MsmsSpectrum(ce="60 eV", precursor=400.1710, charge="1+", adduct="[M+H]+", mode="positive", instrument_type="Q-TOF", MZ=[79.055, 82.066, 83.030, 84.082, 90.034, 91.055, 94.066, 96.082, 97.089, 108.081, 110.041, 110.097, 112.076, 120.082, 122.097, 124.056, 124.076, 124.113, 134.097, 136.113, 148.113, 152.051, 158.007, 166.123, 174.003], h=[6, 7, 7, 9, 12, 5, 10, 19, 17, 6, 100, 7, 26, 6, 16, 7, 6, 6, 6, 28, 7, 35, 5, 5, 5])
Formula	C18H26FN3O4S
Smiles	CC(=O)Nc1cc(S(=O)(=O)N2CCCCC2C2CC(N)CCO2)ccc1F
